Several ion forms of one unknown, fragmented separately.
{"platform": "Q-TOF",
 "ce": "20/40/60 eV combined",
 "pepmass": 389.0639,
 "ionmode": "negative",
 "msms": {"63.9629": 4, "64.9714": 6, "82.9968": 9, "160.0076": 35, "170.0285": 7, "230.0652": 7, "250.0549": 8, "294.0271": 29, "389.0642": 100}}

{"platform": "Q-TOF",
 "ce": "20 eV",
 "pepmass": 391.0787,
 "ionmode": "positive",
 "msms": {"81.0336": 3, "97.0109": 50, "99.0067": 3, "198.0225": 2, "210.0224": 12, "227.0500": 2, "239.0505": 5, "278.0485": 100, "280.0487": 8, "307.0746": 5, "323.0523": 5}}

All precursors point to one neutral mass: 390.0712 from 389.0639 as [M-H]-; 390.0714 from 391.0787 as [M+H]+.
Question: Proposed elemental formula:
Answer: C18H18N2O4S2
Question: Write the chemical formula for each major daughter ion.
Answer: from the [M+H]+ precursor, 323.0523 C14H15N2O3S2+, 307.0746 C14H15N2O4S+, 278.0485 C13H12NO4S+, 210.0224 C9H8NO3S+, 97.0109 C5H5S+
Question: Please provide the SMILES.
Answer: Cc1ccc(S(=O)(=O)NCc2ccco2)cc1C(=O)NCc1cccs1
